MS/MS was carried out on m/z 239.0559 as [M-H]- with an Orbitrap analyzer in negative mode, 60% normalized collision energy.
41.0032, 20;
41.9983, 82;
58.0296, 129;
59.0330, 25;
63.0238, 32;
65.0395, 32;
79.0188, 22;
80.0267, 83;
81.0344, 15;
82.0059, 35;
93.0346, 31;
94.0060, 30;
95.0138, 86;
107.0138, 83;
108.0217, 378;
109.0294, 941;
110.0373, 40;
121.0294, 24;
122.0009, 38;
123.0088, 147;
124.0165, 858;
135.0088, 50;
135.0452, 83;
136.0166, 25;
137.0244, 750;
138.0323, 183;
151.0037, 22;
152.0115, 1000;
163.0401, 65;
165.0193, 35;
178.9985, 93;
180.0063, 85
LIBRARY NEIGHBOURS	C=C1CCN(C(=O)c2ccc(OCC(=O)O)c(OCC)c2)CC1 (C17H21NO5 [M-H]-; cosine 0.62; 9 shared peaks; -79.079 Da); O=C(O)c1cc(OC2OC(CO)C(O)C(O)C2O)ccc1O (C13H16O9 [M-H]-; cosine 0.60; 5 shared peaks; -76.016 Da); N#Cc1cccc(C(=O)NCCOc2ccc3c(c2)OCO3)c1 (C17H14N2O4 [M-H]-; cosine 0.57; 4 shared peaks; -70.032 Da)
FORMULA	C11H12O6
CLASS	Benzoic acids and derivatives
SMILES	COc1c(O)cc2c(c1O)C(C(C)O)OC2=O
